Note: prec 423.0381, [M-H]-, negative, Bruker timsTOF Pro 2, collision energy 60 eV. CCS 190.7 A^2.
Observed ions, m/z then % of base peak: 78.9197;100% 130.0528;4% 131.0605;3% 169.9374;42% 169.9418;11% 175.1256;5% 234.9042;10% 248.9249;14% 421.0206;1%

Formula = C18H21BrN2O3S
Groups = methoxy; tertiary amine; aniline nitrogen; sulfonamide; benzene ring; aryl bromide
Smiles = CCCN1Cc2cccc(NS(=O)(=O)c3cc(Br)cc(OC)c3)c2C1
